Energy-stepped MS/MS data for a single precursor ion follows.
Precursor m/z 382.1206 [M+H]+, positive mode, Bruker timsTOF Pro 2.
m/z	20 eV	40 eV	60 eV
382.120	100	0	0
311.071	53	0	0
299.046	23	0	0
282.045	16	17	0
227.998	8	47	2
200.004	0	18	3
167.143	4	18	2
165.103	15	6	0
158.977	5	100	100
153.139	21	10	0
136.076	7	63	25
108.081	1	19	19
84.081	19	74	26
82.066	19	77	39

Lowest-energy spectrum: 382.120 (C17H22Cl2N5O+) on top. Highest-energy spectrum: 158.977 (C7H5Cl2+) on top.
{"formula": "C17H21Cl2N5O", "smiles": "Cc1c(C(=O)N(C)Cc2ccc(Cl)c(Cl)c2)nnn1C1CCNCC1"}
